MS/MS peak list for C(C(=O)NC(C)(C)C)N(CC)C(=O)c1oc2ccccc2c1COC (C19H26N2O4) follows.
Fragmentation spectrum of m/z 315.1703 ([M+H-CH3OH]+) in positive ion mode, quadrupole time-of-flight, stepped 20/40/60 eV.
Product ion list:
ABUNDANT [> 30 %]: 315.171 [C18H23N2O3+] / 259.108 [C14H15N2O3+] / 159.045 [C10H7O2+] / 131.050 [C9H7O+] / 103.055 [C8H7+] | LESS ABUNDANT [5–30 %]: 174.056 [C10H8NO2+] / 77.039 [C6H5+] / 186.056 [C11H8NO2+] / 214.087 [C13H12NO2+] / 146.061 / 242.082 [C14H12NO3+] / 214.050 [C12H8NO3+]
Ion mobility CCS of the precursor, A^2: 175.9
